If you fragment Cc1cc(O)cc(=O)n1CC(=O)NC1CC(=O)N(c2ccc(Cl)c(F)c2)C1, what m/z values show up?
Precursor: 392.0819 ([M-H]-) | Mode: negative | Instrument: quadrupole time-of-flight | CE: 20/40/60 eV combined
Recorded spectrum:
STRONG, 30-100%: 392.083 [C18H16ClFN3O4-],181.062 [C8H9N2O3-]
MEDIUM, 5-30%: 164.036 [C8H6NO3-],138.056 [C7H8NO2-],96.046 [C5H6NO-],210.013 [C10H6ClFNO-],163.051 [C8H7N2O2-],136.041 [C7H6NO2-]
WEAK, 0-5%: 97.041,94.066 [C6H8N-],124.040 [C6H6NO2-]
Ion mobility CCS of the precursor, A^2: 191.8
